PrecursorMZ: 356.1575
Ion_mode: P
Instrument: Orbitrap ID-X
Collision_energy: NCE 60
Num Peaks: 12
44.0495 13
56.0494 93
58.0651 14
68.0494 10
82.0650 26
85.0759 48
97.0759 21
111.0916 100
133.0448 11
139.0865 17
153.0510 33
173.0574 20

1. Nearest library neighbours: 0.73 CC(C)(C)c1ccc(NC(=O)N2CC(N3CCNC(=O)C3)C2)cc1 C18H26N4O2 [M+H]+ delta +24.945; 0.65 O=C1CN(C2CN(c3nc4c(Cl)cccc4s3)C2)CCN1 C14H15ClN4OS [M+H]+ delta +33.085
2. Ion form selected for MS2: [M+H]+
3. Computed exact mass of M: 355.1508
4. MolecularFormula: C17H20F3N3O2
5. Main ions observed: 111.0916 C6H11N2+; 85.0759 C4H9N2+; 56.0494 C3H6N+
6. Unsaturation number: 8
7. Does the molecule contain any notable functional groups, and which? amide; lactam; tertiary amine; benzene ring; piperazine; trifluoromethyl
8. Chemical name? 4-(1-{3-[4-(trifluoromethyl)phenyl]propanoyl}azetidin-3-yl)piperazin-2-one
9. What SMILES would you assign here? O=C1CN(C2CN(C(=O)CCc3ccc(C(F)(F)F)cc3)C2)CCN1
